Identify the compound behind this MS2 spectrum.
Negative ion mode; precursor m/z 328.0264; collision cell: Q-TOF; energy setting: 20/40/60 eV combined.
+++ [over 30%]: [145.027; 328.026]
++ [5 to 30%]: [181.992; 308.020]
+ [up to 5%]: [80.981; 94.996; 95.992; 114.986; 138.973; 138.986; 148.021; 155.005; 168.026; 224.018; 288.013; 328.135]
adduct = [M-H]-
formula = C14H10F3NO3S
smiles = COC(=O)c1csc(NC(=O)c2ccccc2C(F)(F)F)c1
